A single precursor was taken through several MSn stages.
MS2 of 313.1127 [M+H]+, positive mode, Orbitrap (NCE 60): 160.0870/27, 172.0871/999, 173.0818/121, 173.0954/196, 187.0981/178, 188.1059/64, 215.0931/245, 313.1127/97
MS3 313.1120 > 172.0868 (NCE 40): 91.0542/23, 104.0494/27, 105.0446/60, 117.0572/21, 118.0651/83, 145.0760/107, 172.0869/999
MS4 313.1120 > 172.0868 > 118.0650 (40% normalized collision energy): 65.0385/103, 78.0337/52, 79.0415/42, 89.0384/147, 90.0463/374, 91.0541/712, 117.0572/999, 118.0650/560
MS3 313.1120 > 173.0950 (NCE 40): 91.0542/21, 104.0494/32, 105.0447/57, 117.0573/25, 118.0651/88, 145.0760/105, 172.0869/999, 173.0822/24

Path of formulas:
C16H17N4OS+ -(C6H7NOS)-> C10H10N3+ -(C2H2N2)-> C8H8N+
Suggest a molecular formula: C16H16N4OS. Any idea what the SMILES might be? c1c(-c2ccncc2)nn(C)c1CNC(=O)Cc1cccs1.
